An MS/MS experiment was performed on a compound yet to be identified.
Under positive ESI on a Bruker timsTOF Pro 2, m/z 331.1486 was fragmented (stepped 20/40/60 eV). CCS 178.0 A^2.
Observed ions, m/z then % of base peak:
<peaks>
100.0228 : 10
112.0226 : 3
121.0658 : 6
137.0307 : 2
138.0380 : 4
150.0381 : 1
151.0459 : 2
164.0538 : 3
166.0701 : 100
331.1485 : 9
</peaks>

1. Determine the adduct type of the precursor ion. [M+H]+
2. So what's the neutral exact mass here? 330.1402
3. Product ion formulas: 166.0701 C9H12NS+; 138.0380 C7H8NS+; 121.0658 C8H9O+; 112.0226 C5H6NS+; 100.0228 C4H6NS+
4. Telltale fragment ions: 121.0658 = methoxybenzyl
5. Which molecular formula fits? C18H22N2O2S
6. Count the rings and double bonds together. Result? 9
7. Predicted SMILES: COc1ccc(CC(=O)NC2(c3nc(C)cs3)CCCC2)cc1
